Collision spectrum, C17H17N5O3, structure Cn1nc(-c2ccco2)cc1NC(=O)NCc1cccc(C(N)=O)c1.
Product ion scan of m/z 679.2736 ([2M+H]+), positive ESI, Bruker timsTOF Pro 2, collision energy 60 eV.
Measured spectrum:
Product m/z:
136.087 160.040 162.065 164.082 190.062 323.115 340.142
INTENSITY:
4 20 5 60 100 37 10
ion:
[C7H10N3+] [C9H6NO2+] [C8H8N3O+] [C8H10N3O+] [C9H8N3O2+] [C17H15N4O3+] [C17H18N5O3+]
CCS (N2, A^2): 239.0
